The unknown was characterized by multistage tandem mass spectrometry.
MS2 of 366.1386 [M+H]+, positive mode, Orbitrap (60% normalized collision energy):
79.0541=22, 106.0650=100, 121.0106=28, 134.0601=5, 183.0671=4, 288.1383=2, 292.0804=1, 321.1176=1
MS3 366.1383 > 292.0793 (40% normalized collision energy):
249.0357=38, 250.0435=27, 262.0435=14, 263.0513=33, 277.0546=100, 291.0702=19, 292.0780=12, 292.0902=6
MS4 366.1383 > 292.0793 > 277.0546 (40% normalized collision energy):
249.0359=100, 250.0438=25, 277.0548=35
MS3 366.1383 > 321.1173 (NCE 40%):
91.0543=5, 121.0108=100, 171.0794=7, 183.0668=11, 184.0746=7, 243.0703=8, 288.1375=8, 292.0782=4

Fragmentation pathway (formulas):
C19H20N5OS+ -(CH3NO)-> C18H17N4S+
formula	C19H19N5OS
smiles	c1(C(Sc2nc(N(C)C)c(C#N)c(CC)c2C#N)C(N)=O)ccccc1
